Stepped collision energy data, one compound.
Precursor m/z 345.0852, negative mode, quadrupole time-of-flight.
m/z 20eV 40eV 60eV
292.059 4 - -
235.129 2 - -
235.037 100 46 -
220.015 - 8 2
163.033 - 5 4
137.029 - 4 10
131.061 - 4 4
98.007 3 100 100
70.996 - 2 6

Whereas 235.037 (C11H11N2S2-) is the most intense fragment under gentle conditions, 98.007 (C4H4NS-) prevails under harsh ones.
Question: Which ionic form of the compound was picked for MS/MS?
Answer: [M-H]-
Question: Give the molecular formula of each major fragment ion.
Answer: 235.037 C11H11N2S2-; 137.029 C7H7NS-; 98.007 C4H4NS-
Question: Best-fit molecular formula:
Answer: C16H18N4OS2
Question: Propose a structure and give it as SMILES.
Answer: Cc1csc(Sc2ccc(NC(=O)N(C)CCC#N)c(C)c2)n1
Question: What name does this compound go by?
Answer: 3-(2-cyanoethyl)-3-methyl-1-{2-methyl-4-[(4-methyl-1,3-thiazol-2-yl)sulfanyl]phenyl}urea
